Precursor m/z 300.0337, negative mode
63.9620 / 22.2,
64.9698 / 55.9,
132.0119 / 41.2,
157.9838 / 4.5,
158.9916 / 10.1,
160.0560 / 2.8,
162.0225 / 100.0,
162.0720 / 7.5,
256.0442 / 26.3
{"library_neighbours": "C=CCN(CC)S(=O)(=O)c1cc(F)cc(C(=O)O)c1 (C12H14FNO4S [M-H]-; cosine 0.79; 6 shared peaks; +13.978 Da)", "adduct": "[M-H]-", "candidate_formulas": "C15H9ClFN3O (-2.8 ppm), C16H4FN5O (+3.3 ppm), C12H12FNO5S (-3.5 ppm), C8H8F5N5S (-3.6 ppm); 29 CHNOPSFCl formulas within 5 ppm", "formula": "C12H12FNO5S", "precursor_ion": "C12H11FNO5S-", "fragments": "256.0442 C11H11FNO3S-; 162.0225 C5H8NO3S-; 157.9838 C6H3FO2S-; 132.0119 C4H6NO2S-; 64.9698 HO2S-; 63.9620 O2S-", "neutral_losses": "CO2 (carbon dioxide) to 256.0442", "rdbe": "7", "groups": "carboxylic acid, sulfonamide, benzene ring, morpholine, aryl fluoride", "smiles": "O=C(O)c1cc(F)cc(S(=O)(=O)N2CCOC3CC32)c1", "instrument": "Orbitrap ID-X", "collision_energy": "NCE 30%"}
